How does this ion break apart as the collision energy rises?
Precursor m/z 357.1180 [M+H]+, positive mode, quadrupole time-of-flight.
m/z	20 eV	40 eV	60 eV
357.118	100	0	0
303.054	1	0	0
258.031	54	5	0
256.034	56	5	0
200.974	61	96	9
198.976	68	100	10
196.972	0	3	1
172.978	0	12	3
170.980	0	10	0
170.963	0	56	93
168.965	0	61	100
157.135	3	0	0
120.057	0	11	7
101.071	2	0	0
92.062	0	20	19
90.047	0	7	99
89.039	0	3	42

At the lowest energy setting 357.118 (C16H26BrN2O2+) is the base peak; at the highest, 168.965 (C7H6Br+) is.
Q: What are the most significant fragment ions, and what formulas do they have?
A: 256.034 C11H15BrNO+; 198.976 C8H8BrO+; 168.965 C7H6Br+; 120.057 C8H8O+; 92.062 C7H8+; 90.047 C7H6+; 89.039 C7H5+
Q: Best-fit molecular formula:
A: C16H25BrN2O2
Q: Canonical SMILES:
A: COc1ccc(Br)cc1CN(C)C(C)C(=O)NC(C)(C)C
